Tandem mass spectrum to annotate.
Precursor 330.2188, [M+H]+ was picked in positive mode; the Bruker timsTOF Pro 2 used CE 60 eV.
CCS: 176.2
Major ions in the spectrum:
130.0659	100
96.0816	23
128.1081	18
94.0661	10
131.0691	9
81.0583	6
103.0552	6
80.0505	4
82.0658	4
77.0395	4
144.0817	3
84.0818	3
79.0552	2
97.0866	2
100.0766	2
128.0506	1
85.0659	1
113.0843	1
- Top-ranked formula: C19H27N3O2
- Best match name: 3-(1H-indol-5-yl)-N-{[(2S,4S)-4-methoxy-1-methylpyrrolidin-2-yl]methyl}-N-methylpropanamide
- Proposed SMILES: COC1CC(CN(C)C(=O)CCc2ccc3[nH]ccc3c2)N(C)C1
